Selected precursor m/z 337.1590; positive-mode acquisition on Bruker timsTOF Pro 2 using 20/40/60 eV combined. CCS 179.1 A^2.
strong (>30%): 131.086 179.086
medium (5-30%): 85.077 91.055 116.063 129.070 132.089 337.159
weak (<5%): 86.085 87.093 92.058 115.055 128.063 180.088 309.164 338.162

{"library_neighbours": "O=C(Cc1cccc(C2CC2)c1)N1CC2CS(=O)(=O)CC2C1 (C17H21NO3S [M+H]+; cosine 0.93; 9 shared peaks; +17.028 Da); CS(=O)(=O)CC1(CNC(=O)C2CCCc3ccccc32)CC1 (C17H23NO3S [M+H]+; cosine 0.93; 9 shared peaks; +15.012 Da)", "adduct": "[M+H]+", "formula": "C17H24N2O3S", "diagnostic_ions": "91.055 = benzyl/tropylium", "rdbe": "7", "smiles": "CCS(=O)(=O)N1CCN(C(=O)Cc2ccc3c(c2)CCC3)CC1", "name": "2-(2,3-dihydro-1H-inden-5-yl)-1-[4-(ethanesulfonyl)piperazin-1-yl]ethan-1-one"}
